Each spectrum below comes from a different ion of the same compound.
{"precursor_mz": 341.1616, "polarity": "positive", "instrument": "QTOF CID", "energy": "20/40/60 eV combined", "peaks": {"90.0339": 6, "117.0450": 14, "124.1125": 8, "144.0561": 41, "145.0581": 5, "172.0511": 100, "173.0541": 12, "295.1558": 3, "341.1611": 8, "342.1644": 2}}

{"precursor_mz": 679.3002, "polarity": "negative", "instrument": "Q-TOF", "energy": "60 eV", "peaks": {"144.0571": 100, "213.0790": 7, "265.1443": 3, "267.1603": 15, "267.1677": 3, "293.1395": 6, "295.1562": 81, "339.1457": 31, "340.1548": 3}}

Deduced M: 340.1543 from 341.1616 as [M+H]+; 340.1537 from 679.3002 as [2M-H]-.
State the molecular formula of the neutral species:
C18H20N4O3
Fragment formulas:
from the [2M-H]- precursor, 339.1457 C18H19N4O3-; 295.1562 C17H19N4O-; 213.0790 C11H9N4O-; 144.0571 C8H6N3-
Propose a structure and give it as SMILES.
O=C(O)C1CC2CCCCC2N1C(=O)c1ccc(-c2ncn[nH]2)cc1
Best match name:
1-[4-(1H-1,2,4-triazol-5-yl)benzoyl]-octahydro-1H-indole-2-carboxylic acid
